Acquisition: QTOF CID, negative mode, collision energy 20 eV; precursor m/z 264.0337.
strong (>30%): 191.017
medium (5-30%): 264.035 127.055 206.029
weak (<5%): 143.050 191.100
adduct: [M-H]-
formula: C12H11NO4S
smiles: O=C(O)CNS(=O)(=O)c1ccc2ccccc2c1
name: 2-(naphthalene-2-sulfonamido)acetic acid
